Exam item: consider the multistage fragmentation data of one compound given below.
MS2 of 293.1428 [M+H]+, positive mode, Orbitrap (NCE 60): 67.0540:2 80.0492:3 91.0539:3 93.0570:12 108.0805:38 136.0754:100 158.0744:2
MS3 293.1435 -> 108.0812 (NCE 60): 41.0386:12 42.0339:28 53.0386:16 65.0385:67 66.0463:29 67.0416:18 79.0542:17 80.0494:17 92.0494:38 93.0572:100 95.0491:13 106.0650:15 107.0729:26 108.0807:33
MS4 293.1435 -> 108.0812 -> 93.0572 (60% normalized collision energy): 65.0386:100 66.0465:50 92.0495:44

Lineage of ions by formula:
C14H21N4OS+ -(C7H11N3OS)-> C7H10N+ -(CH3)-> C6H7N+
Candidate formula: C14H20N4OS. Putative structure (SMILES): Cc1cc(C)c(CNc2nc(C(C)(C)C)ns2)c(=O)[nH]1.
